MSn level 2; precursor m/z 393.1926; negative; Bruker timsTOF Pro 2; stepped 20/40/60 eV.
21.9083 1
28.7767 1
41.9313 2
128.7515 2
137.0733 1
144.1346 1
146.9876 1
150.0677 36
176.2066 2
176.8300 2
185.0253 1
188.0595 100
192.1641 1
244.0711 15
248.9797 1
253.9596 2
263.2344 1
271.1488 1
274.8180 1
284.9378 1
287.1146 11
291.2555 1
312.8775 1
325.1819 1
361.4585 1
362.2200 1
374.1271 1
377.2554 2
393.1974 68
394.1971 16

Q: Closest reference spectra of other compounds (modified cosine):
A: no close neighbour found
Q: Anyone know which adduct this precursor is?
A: [M-H]-
Q: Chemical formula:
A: C22H26N4O3
Q: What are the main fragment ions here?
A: 287.1146 C14H15N4O3-; 244.0711 C12H10N3O3-; 188.0595 C10H8N2O2-
Q: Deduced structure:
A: CCn1c(=O)[nH]c2cc(C(=O)NCC(Cc3ccccc3)N(C)C)ccc2c1=O
